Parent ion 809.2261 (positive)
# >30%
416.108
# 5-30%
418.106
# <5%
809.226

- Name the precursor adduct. [2M+Na]+
- Formula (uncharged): C18H23N3O3S2
- Instrument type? Bruker timsTOF Pro 2
- Collision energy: 20/40/60 eV combined
- Collision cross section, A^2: 258.8
